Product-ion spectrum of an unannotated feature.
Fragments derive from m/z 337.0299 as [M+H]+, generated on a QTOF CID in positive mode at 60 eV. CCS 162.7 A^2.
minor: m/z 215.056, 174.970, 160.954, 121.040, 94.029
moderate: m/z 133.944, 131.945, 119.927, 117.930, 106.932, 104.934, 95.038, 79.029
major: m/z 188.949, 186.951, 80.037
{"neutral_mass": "336.0222", "fragments": "186.951 C5H4BrN2O+; 121.040 C6H5N2O+; 80.037 C4H4N2+; 79.029 C4H3N2+", "formula": "C13H13BrN4O2", "smiles": "CC1CN(C(=O)c2c(Br)cnn2C)c2cccnc2O1", "name": "4-bromo-1-methyl-5-{3-methyl-1H,2H,3H-pyrido[2,3-b][1,4]oxazine-1-carbonyl}-1H-pyrazole"}
